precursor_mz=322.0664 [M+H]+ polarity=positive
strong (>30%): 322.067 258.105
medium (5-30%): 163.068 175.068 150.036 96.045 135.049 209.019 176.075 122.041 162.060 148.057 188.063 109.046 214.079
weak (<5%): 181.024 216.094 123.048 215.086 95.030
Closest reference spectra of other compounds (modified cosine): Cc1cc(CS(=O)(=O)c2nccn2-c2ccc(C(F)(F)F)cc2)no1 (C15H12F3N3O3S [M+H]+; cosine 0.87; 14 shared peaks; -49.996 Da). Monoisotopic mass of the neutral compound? 321.0583. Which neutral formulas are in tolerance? C9H16ClN7S2 (-1.8 ppm), C14H12FN3O3S (+2.4 ppm), C8H15Cl2F2N5O2 (+6.3 ppm), C7H15ClF2N5O3P (+6.9 ppm), C14H15ClF3NS (+7.9 ppm); 76 CHNOPSFCl formulas within 10 ppm. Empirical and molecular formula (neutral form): C14H12FN3O3S. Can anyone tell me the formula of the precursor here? C14H13FN3O3S+. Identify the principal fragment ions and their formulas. 209.019 C9H6FN2OS+; 181.024 C8H6FN2S+; 163.068 C9H8FN2+; 109.046 C7H6F+; 96.045 C5H6NO+. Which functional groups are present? sulfone, benzene ring, imidazole, aryl fluoride. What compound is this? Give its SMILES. Cc1cc(CS(=O)(=O)c2nccn2-c2cccc(F)c2)no1. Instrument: Bruker timsTOF Pro 2. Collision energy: 20/40/60 eV combined. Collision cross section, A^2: 165.2.
